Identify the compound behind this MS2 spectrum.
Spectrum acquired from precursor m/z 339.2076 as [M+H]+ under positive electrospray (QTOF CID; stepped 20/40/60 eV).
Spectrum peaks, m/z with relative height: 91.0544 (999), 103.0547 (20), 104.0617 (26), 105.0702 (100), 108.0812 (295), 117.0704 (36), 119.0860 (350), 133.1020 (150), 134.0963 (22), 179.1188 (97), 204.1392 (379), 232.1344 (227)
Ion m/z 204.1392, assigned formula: C13H18NO+
Formula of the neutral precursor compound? C21H26N2O2
Best-matching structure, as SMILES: CCc1ccc(CCC(=O)NC(C)C(=O)NCc2ccccc2)cc1
